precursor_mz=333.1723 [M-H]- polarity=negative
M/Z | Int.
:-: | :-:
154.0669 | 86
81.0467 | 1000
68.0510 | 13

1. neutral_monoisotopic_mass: 334.1794
2. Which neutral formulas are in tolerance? C20H22N4O (+0.6 ppm), C14H24F2N4O3 (-6.2 ppm), C16H28ClFN2O2 (-8.3 ppm); 34 CHNOPSFCl formulas within 10 ppm
3. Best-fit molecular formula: C20H22N4O
4. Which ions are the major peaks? 154.0669 C11H8N-; 81.0467 C4H5N2-
5. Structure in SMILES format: C(C)n1nc(C)cc1C(=O)NC(C)c1ccc(-c2ccncc2)cc1
6. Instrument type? Bruker timsTOF Pro 2
7. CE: 60 eV
8. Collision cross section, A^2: 193.8
